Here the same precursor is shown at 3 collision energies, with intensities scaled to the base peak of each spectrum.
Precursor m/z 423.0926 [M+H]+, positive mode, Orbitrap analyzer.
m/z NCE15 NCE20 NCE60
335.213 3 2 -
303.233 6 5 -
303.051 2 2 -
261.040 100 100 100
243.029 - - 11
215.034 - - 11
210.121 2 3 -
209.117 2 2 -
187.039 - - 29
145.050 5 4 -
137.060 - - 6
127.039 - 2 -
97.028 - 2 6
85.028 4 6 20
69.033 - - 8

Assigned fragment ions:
261.040 C13H9O6+; 243.029 C13H7O5+; 215.034 C12H7O4+; 85.028 C4H5O2+
Based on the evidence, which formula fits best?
C19H18O11
Chemical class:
1-benzopyrans
Elucidated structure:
O=c1c2c(O)cc(OC3OC(CO)C(O)C(O)C3O)cc2oc2c(O)ccc(O)c12
